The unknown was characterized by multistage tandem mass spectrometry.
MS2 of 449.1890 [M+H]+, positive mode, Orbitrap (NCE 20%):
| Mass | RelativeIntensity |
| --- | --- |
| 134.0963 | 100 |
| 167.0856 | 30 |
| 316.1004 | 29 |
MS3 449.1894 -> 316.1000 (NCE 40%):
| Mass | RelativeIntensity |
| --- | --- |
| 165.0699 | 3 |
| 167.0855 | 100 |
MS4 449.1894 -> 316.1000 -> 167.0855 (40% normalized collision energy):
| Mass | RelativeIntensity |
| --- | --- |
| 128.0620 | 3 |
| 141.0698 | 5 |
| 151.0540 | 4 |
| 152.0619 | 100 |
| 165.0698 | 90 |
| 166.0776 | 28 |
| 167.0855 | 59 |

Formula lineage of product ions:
C26H29N2O3S+ -(C9H11N)-> C17H18NO3S+ -(C4H7NO3S)-> C13H11+
Molecular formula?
C26H28N2O3S
Structure, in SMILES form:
O=C(CC(c1ccccc1)c1ccccc1)NCCS(=O)(=O)N1CCc2ccccc2C1
